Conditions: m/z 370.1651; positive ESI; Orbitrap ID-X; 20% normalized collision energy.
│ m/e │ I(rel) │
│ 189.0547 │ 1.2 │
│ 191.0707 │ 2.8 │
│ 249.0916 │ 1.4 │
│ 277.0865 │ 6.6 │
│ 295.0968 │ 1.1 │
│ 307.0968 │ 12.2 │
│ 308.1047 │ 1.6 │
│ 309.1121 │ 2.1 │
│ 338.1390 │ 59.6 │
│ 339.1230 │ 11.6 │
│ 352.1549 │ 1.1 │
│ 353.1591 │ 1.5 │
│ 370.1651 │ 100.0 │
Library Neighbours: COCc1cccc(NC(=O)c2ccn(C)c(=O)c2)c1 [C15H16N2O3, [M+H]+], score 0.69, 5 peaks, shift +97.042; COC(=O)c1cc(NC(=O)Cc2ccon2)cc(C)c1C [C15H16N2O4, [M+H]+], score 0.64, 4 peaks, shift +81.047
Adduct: [M+H]+
Formula: C21H23NO5
Class: Organoheterocyclic compounds / Benzazepines
Np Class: Alkaloids; Tyrosine alkaloids; Isoquinoline alkaloids
Smiles: COc1cc2c(cc1O)C1(OC)Cc3ccc4c(c3C1N(C)CC2)OCO4
Name: Fumaritridine
Reported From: Fumaria rostellata
